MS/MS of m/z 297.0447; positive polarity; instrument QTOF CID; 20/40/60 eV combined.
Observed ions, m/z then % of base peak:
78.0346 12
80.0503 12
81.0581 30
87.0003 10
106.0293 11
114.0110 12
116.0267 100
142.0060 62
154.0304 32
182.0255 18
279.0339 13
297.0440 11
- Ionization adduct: [M+H]+
- Interpret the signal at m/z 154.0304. C7H5FNO2+
- Precursor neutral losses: H2O (water) to 279.0339
- Molecular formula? C13H10ClFN2O3
- Sum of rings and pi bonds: 9
- What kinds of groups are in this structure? carboxylic acid; amide; benzene ring; aryl fluoride; aryl chloride
- SMILES: Cn1cc(Cl)cc1C(=O)Nc1cc(C(=O)O)ccc1F
